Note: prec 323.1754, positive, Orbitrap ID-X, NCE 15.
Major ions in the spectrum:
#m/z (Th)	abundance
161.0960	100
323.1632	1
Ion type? [M+H]+. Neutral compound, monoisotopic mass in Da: 322.1681. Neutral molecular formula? C20H22N2O2. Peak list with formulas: 161.0960 C11H13O+. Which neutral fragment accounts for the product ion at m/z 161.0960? C9H10N2O. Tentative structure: Cc1c(C)c(C)n(C(=O)c2ccc(C(C)(C)C)cc2)c(=O)c1C#N.
